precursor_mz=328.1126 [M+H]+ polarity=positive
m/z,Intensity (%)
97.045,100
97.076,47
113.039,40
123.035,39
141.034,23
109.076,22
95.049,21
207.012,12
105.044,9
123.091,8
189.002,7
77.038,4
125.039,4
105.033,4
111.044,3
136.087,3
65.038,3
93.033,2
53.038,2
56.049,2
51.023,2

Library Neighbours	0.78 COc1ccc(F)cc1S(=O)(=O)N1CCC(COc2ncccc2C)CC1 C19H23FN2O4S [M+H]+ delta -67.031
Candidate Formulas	C14H18FN3O3S (+0.1 ppm), C9H22ClN7S2 (-4.1 ppm), C16H19ClFNO3 (+4.8 ppm); 27 CHNOPSFCl formulas within 5 ppm
Formula	C14H18FN3O3S
Smiles	C(Cn1nc(C)cc1C)NS(=O)(=O)c1cc(F)ccc1OC
Instrument	Orbitrap ID-X
Collision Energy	60% (normalized)
